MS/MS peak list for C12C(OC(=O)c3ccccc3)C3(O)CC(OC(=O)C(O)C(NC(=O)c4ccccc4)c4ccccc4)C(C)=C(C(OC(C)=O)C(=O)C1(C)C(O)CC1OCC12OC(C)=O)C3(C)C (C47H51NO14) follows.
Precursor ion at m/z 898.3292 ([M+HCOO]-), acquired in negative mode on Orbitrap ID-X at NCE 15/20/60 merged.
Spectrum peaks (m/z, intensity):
525.212,0.29
373.164,0.14
331.154,0.26
326.102,0.24
284.092,0.37
266.081,0.16
238.087,0.12
121.029,1.00
